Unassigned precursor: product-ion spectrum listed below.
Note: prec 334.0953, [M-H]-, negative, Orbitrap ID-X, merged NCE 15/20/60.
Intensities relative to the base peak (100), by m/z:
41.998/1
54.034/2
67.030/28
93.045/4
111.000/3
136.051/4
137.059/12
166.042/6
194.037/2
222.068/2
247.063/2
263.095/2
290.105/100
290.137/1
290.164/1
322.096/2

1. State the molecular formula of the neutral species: C16H18ClN3O3
2. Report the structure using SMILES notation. CCC(NC(=O)C(C)n1cccn1)(C(=O)O)c1ccc(Cl)cc1
